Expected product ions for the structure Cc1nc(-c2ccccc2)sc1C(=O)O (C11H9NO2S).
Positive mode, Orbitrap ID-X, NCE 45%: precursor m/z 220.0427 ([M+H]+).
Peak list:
176.053 100 C10H10NS+
73.011 89
220.043 69 C11H10NO2S+
104.049 57
44.979 46
70.995 17
121.011 7
174.037 5 C10H8NS+
202.032 2 C11H8NOS+
